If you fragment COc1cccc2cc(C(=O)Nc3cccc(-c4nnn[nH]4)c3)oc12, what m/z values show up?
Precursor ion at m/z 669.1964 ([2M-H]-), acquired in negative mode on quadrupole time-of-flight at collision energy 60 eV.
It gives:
77.039: 33 (C6H5-); 133.030: 1000 (C8H5O2-); 158.037: 35; 220.053: 127; 235.063: 49; 235.077: 77; 263.057: 220; 277.063: 36; 291.076: 32
Collision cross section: 260.2
